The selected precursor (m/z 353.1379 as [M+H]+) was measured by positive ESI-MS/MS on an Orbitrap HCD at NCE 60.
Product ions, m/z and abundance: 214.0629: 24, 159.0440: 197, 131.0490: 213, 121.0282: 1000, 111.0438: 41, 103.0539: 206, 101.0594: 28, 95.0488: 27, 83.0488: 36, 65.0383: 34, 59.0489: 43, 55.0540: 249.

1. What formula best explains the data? C21H20O5
2. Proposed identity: 5-(4-(4-(Prop-2-yn-1-yloxy)benzoyl)phenoxy)pentanoic acid
3. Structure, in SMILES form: C#CCOc1ccc(C(=O)c2ccc(OCCCCC(=O)O)cc2)cc1
